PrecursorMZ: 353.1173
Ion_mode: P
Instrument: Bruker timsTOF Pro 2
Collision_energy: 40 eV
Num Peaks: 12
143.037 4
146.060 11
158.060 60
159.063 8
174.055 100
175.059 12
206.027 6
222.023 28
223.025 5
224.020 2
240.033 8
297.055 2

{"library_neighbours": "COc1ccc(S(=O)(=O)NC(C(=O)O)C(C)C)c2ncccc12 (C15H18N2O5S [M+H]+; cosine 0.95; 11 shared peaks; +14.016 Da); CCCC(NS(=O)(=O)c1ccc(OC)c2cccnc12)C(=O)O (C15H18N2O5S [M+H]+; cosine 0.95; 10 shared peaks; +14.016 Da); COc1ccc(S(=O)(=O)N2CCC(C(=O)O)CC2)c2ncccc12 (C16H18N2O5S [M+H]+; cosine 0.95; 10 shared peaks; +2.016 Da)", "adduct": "[M+H]+", "neutral_mass": "352.1093", "formula": "C16H20N2O5S", "precursor_ion": "C16H21N2O5S+", "fragments": "222.023 C10H8NO3S+, 206.027 C10H8NO2S+, 158.060 C10H8NO+, 146.060 C9H8NO+", "smiles": "CCC(C)N(CC(=O)O)S(=O)(=O)c1ccc(OC)c2cccnc12"}
